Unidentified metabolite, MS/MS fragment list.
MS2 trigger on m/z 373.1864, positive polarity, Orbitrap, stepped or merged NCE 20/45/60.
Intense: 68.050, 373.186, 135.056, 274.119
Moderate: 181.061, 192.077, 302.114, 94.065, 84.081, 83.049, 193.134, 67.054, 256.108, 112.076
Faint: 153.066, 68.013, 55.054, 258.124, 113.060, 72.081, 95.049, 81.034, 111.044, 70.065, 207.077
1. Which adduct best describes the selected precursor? [M+H]+
2. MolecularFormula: C19H24N4O4
3. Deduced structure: O=C(c1cc(=O)[nH]c(C2CC2)n1)N1CC2COCC2(C(=O)N2CCCC2)C1
